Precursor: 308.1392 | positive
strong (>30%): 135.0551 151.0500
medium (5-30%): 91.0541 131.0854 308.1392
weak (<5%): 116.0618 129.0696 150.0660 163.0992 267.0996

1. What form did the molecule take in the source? [M+H]+
2. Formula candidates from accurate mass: C18H17N3O2 (-0.5 ppm), C10H21N5O4S (+1.6 ppm), C11H22F4NO2P (-1.6 ppm), C12H23Cl2N5 (-3.7 ppm), C11H14FN9O (+4.5 ppm); 16 CHNOPSFCl formulas within 5 ppm
3. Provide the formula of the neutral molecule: C18H17N3O2
4. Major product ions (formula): 131.0854 C10H11+, 91.0541 C7H7+
5. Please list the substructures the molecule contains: benzene ring, pyridine
6. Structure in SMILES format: Cn1ccc(-c2noc(C(c3ccccc3)C3CC3)n2)cc1=O
7. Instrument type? Orbitrap ID-X
8. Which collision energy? NCE 45
